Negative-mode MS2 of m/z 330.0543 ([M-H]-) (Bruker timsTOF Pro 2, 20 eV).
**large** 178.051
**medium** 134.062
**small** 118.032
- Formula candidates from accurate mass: C17H14ClNO4 (+1.3 ppm), C8H19ClN5O3PS (-5.7 ppm), C15H11ClFN5O (-6.2 ppm), C10H19ClNO7P (+8.5 ppm), C12H10N7O3P (+10.0 ppm); 82 CHNOPSFCl formulas within 10 ppm
- What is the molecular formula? C17H14ClNO4
- Enter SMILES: O=C(O)C1CN(C(=O)Cc2ccccc2Cl)c2ccccc2O1
- Library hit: 4-[2-(2-chlorophenyl)acetyl]-3,4-dihydro-2H-1,4-benzoxazine-2-carboxylic acid
